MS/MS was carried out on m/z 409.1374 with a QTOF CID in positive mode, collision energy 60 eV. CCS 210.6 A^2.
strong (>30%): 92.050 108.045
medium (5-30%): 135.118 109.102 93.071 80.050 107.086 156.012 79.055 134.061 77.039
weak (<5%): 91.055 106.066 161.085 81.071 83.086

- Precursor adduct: [M+H]+
- Best-fit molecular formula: C18H24N4O3S2
- 2D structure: CC(CC(=O)Nc1ccc(S(=O)(=O)Nc2nncs2)cc1)C1CCCCC1
